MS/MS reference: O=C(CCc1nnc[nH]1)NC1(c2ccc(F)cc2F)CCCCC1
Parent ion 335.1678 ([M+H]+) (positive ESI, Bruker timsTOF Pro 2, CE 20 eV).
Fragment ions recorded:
mz=96.0559 int=4 (C4H6N3+)
mz=124.0511 int=78 (C5H6N3O+)
mz=127.0359 int=29 (C7H5F2+)
mz=141.0779 int=100 (C5H9N4O+)
mz=195.0988 int=73 (C12H13F2+)
mz=335.1675 int=5 (C17H21F2N4O+)
Ion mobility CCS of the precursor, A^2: 178.9
